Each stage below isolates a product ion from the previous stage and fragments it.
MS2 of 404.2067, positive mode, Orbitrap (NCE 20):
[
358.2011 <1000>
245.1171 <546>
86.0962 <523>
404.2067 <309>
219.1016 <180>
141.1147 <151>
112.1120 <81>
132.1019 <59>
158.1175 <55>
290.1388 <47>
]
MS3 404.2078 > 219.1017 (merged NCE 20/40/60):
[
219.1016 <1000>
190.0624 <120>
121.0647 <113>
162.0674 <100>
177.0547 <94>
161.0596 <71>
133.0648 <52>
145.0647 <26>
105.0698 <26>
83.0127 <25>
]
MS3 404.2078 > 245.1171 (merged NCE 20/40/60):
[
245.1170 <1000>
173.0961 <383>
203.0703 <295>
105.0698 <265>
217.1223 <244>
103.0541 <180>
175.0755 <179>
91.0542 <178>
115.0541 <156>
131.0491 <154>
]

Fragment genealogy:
C22H30NO6+ -(C9H15NO3)-> C13H15O3+
C22H30NO6+ -(C7H13NO3)-> C15H17O3+
Q: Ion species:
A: [M+H]+
Q: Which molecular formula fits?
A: C22H29NO6
Q: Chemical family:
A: Organic acids and derivatives > Carboxylic acids and derivatives
Q: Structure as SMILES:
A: CCCc1cc(=O)oc2c(C)c(OC(C)C(=O)NC(C(=O)O)C(C)CC)ccc12
Q: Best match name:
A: EiM07-16925
